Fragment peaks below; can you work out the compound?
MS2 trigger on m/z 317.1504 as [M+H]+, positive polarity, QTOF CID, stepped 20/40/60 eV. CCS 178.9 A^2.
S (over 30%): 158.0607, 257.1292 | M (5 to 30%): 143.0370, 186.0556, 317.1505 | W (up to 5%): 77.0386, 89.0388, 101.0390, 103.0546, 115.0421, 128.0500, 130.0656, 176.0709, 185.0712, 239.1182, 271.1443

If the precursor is [M+H]+, then M = 317.1504 - 1.0073 = 316.1431 Da.
At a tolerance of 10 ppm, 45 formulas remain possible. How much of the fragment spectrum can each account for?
C9H22ClFN6O3 +1.7 ppm, 81%
C8H22FN6O4P +2.2 ppm, 88%
C17H20N2O4 +2.6 ppm, 99%
C15H17FN6O -5.3 ppm, 74%
C17H21ClN4 -7.4 ppm, 65%
Most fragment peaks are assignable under C17H20N2O4, so it is kept (+2.6 ppm, RDBE 9).
Identify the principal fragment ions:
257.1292 C15H17N2O2+, loss of C2H4O2
239.1182 C15H15N2O+, loss of C2H6O3
186.0556 C11H8NO2+, loss of C6H13NO2
158.0607 C10H8NO+, loss of C7H13NO3
143.0370 C9H5NO+, loss of C8H16NO3
115.0421 C8H5N+, loss of C9H16NO4
Explained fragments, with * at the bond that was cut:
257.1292 *C(NC(=O)c1ccc2cc(OC)ccc2n1)C(C)C
186.0556 *C(=O)c1ccc2cc(OC)ccc2n1
158.0607 *c1ccc2cc(OC)ccc2n1
143.0370 *Oc1ccc2nc(*)ccc2c1
Name: methyl 2-[(6-methoxyquinolin-2-yl)formamido]-3-methylbutanoate; Formula: C17H20N2O4; SMILES: COC(=O)C(NC(=O)c1ccc2cc(OC)ccc2n1)C(C)C
